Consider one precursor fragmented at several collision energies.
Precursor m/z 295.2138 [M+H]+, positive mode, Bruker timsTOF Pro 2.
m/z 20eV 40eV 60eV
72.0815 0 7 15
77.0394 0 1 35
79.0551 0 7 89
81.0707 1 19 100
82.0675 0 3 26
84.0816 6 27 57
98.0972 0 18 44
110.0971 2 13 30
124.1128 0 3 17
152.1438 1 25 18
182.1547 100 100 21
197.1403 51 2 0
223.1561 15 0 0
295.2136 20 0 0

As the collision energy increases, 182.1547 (C11H20NO+) gives way to 81.0707 (C6H9+) as the dominant ion.
Fragments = 223.1561 C11H19N4O+; 197.1403 C9H17N4O+; 182.1547 C11H20NO+; 152.1438 C10H18N+; 124.1128 C8H14N+; 110.0971 C7H12N+; 98.0972 C6H12N+; 84.0816 C5H10N+
Formula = C15H26N4O2
Smiles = O1C(C)(C)CN(Cc2nc(N(C)C)no2)CC12CCCC2
